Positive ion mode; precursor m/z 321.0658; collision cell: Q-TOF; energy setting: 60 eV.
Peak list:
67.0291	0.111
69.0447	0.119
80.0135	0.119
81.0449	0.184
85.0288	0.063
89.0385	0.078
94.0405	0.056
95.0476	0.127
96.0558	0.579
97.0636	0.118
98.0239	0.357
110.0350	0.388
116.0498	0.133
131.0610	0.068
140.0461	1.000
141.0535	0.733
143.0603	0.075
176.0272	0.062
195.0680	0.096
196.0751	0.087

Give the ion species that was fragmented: [M+H]+. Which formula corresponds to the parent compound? C13H12N4O4S. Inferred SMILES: Cc1cccc(S(=O)(=O)Nc2cc(C(=O)O)n(C)n2)c1C#N.
